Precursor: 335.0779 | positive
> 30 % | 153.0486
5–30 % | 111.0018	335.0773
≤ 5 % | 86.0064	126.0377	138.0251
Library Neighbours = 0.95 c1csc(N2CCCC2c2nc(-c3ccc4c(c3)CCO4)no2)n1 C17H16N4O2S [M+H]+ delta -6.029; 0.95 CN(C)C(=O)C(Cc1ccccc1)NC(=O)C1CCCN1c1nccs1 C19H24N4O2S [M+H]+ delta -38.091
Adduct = [M+H]+
Formula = C15H12F2N4OS
Precursor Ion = C15H13F2N4OS+
Smiles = Fc1ccc(-c2noc(C3CCCN3c3nccs3)n2)cc1F
Instrument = Bruker timsTOF Pro 2
Collision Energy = 20/40/60 eV combined
Ccs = 173.4
